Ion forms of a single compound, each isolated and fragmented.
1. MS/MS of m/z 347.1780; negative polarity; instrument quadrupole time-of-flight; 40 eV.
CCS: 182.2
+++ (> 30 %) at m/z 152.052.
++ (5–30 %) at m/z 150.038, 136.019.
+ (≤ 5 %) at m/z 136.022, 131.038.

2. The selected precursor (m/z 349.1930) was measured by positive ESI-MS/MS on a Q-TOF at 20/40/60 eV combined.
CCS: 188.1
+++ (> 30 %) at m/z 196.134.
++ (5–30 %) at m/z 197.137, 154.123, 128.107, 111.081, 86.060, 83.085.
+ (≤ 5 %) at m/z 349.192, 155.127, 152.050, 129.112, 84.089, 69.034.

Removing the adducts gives 348.1853 from 347.1780 as [M-H]-; 348.1857 from 349.1930 as [M+H]+.
Formula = C19H25FN2O3
Fragments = from the [M+H]+ precursor, 154.123 C9H16NO+, 128.107 C7H14NO+, 111.081 C7H11O+, 86.060 C4H8NO+, 83.085 C6H11+
Smiles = CC(CC(=O)N1CCOc2ccc(F)cc21)NC(=O)C1CCCCC1
